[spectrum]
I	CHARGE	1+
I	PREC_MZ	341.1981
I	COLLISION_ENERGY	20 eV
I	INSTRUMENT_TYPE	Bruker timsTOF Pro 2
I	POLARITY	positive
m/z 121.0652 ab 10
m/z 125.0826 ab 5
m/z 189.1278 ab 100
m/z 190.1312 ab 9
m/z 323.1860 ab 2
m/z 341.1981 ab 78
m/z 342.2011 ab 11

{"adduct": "[M+H]+", "formula": "C19H24N4O2", "smiles": "COc1ccc(C2(C(=O)NCc3nccc(N)n3)CCCCC2)cc1"}
